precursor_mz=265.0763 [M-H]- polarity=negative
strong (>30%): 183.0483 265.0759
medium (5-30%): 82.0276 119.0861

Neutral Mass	266.0837
Formula	C11H14N4O2S
Name	2,4,6-trimethyl-N-(1H-1,2,4-triazol-3-yl)benzene-1-sulfonamide
Smiles	Cc1cc(C)c(S(=O)(=O)Nc2ncn[nH]2)c(C)c1
Instrument	Bruker timsTOF Pro 2
Collision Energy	stepped 20/40/60 eV
Ccs	166.7
